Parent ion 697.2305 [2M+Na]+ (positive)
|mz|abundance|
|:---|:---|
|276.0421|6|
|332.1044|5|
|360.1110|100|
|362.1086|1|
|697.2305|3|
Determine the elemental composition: C14H19N5O3S
Instrument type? Bruker timsTOF Pro 2
Which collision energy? 20 eV
CCS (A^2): 237.5
